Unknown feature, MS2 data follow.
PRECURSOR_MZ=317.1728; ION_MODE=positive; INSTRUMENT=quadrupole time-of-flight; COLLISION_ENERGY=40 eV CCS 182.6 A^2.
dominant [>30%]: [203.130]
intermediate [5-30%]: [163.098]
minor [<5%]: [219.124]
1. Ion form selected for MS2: [M+H]+
2. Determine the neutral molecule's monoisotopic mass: 316.1648
3. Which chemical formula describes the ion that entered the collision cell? C15H21N6O2+
4. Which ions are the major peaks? 203.130 C11H15N4+, 163.098 C8H11N4+
5. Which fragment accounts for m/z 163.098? C8H11N4+
6. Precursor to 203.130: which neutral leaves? C4H6N2O2
7. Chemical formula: C15H20N6O2
8. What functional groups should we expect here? alcohol, pyrrolidine, pyrazole, pyrimidine
9. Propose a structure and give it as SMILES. Cn1cc(OC2CN(c3cc(NC4CC4)ncn3)CC2O)cn1
